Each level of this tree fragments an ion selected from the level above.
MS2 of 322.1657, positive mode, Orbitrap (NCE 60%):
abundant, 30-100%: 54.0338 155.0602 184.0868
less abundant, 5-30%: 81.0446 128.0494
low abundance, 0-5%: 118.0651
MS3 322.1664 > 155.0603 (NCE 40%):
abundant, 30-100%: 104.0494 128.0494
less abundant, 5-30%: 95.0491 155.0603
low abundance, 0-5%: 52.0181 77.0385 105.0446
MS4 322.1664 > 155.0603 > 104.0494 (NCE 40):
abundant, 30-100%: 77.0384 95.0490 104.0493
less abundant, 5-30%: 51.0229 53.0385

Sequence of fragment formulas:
C18H20N5O+ -(C8H13N3O)-> C10H7N2+ -(C3HN)-> C7H6N+
Q: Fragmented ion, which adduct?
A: [M+H]+
Q: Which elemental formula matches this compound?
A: C18H19N5O
Q: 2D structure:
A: COC1(c2ccnn2C)CN(c2ccnc(-c3ccccc3)n2)C1
